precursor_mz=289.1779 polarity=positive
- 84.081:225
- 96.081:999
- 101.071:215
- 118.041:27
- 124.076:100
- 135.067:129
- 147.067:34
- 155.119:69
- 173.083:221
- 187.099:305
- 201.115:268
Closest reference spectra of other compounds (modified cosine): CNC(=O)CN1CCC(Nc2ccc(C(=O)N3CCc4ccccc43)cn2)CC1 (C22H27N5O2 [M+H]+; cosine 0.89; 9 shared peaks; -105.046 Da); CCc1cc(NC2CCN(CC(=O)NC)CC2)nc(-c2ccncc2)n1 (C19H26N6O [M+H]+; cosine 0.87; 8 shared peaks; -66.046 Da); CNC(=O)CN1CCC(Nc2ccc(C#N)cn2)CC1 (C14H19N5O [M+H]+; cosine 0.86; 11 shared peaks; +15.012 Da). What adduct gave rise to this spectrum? [M+H]+. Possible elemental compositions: C11H21FN6O2 (-1.3 ppm), C14H20N6O (+2.7 ppm), C18H24O3 (-6.7 ppm); 15 CHNOPSFCl formulas within 10 ppm. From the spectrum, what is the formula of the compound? C14H20N6O. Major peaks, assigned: 201.115 C11H13N4+, 187.099 C10H11N4+, 173.083 C9H9N4+, 135.067 C6H7N4+, 124.076 C7H10NO+, 101.071 C4H9N2O+, 96.081 C6H10N+, 84.081 C5H10N+. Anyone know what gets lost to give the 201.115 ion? C3H8N2O. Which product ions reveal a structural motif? 84.081 = tetrahydropyridinium (piperidine type). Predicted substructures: amide, tertiary amine, piperidine, pyrimidine. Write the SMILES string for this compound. CNC(=O)CN1CCC(Nc2ncnc3[nH]ccc23)CC1. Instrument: Bruker timsTOF Pro 2. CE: 40 eV. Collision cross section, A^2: 164.8.
